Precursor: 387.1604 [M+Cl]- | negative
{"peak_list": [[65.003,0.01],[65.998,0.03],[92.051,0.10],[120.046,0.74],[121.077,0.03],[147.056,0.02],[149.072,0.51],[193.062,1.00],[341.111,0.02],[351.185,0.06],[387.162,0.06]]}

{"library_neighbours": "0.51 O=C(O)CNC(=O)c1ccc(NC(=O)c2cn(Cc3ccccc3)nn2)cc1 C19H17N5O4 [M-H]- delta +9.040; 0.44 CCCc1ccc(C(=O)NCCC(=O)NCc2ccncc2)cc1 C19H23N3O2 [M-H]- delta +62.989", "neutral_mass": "352.1899", "formula": "C20H24N4O2", "fragments": "351.185 C20H23N4O2-; 120.046 C7H6NO-; 92.051 C6H6N-", "smiles": "C1CCc2[nH]nc(C(=O)NC3CCCN(C(=O)c4ccccc4)C3)c2C1", "instrument": "Orbitrap ID-X, MSn scans merged into one pseudo-MS2", "collision_energy": "merged NCE 15/20/40/60"}
